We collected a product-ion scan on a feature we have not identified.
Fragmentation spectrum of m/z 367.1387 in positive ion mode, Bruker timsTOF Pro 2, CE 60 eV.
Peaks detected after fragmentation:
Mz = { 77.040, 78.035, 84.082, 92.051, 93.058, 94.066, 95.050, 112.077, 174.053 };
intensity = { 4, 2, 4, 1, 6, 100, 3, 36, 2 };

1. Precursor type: [M+H]+
2. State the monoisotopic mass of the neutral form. 366.1304
3. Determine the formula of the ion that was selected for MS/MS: C17H18F3N4O2+
4. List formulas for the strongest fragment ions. 112.077 C6H10NO+, 84.082 C5H10N+
5. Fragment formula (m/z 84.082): C5H10N+
6. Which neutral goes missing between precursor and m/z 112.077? C11H8F3N3O
7. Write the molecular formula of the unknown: C17H17F3N4O2
8. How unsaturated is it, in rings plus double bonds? 10
9. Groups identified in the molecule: amide; secondary amine; benzene ring; pyrrolidine; pyrazole; trifluoromethyl
10. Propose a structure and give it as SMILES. O=C(Nc1cnn(-c2ccc(C(F)(F)F)cc2)c1)C1CC2OCCC2N1
